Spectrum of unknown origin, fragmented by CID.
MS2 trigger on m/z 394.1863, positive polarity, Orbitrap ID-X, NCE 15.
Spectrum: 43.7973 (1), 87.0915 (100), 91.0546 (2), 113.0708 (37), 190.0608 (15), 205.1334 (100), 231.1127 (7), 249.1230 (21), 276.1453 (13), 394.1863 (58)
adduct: [M+H]+
formula: C21H23N5O3
smiles: Cn1cc(NC(=O)N2CCN(C(=O)Cc3ccccc3)CC2)c(-c2ccco2)n1
